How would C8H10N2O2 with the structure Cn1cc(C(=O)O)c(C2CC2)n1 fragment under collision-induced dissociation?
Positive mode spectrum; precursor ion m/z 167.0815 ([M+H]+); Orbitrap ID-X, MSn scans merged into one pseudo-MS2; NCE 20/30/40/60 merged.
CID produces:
149.071 100 C8H9N2O+
121.076 42 C7H9N2+
167.082 40 C8H11N2O2+
80.049 21
94.065 18
139.050 15 C6H7N2O2+
53.039 12
42.034 12
108.044 8
139.087 7 C7H11N2O+
95.060 6 C5H7N2+
54.034 6
105.045 6 C6H5N2+
83.060 4 C4H7N2+
96.068 4 C5H8N2+
93.045 4 C5H5N2+
65.038 4
81.045 3 C4H5N2+
67.054 3
106.052 3 C6H6N2+
